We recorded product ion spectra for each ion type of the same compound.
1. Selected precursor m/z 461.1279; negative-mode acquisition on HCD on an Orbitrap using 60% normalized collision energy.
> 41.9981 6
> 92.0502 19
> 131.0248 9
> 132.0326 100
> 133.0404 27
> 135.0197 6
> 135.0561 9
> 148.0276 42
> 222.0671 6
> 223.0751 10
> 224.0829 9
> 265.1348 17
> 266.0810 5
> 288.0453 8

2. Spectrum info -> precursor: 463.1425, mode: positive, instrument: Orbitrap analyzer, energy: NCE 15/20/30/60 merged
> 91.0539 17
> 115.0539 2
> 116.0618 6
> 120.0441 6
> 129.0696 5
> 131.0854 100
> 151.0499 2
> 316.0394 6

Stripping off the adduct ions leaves 462.1352 from 461.1279 as [M-H]-; 462.1352 from 463.1425 as [M+H]+.
formula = C24H22N4O4S
fragments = from the [M+H]+ precursor, 131.0854 C10H11+; 129.0696 C10H9+; 120.0441 C7H6NO+; 116.0618 C9H8+; 91.0539 C7H7+
smiles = O=C(NCc1ccc2c(c1)CCC2)c1ccc(NS(=O)(=O)c2ccc3[nH]c(=O)[nH]c3c2)cc1
